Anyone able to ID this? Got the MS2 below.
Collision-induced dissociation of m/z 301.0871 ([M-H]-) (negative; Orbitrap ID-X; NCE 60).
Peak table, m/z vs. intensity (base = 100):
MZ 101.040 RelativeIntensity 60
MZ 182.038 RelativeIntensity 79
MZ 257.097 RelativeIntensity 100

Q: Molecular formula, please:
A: C20H14O3
Q: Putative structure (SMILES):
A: Cc1ccc(C(=O)c2coc3c2cc(O)c2ccccc23)cc1
Q: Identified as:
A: (5-hydroxynaphtho[1,2-b]furan-3-yl)(4-methylphenyl)methanone
